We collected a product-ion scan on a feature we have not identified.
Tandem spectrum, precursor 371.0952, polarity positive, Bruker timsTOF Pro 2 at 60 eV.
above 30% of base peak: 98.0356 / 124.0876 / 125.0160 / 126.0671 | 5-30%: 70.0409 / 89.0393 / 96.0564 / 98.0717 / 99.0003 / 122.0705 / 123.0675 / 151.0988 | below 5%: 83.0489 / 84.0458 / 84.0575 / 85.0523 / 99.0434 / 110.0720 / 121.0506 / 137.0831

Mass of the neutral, [M+H]+ basis: 371.0952 - 1.0073 = 370.0879 Da
146 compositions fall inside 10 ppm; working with C15H19ClN4O3S (+3.5 ppm; RDBE 8).
Main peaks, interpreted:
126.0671 C5H8N3O+, loss of C10H12ClNO2S
125.0160 C7H6Cl+, loss of C8H14N4O3S; chlorobenzyl
124.0876 C6H10N3+, loss of C9H10ClNO3S
98.0356 C3H4N3O+, loss of C12H16ClNO2S
96.0564 C4H6N3+, loss of C11H14ClNO3S
89.0393 C7H5+, loss of C8H15ClN4O3S
70.0409 C2H4N3+, loss of C13H16ClNO3S
Portions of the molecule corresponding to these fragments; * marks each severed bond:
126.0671 *OC(*)c1nncn1CC
125.0160 *c1c(C)cccc1Cl
124.0876 *CC(*)c1nncn1CC
96.0564 *c1nncn1CC
Taken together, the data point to CCn1cnnc1C1CN(S(=O)(=O)c2c(C)cccc2Cl)CCO1 (C15H19ClN4O3S).
